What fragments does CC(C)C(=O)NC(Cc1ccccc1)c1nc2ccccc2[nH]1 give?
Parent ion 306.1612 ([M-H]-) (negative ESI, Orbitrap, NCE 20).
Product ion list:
- major (over 30%): 306.159 [C19H20N3O-]; 219.091 [C15H11N2-]
- moderate (5 to 30%): 86.060 [C4H8NO-]
- minor (up to 5%): 236.118 [C15H14N3-]; 214.097 [C12H12N3O-]
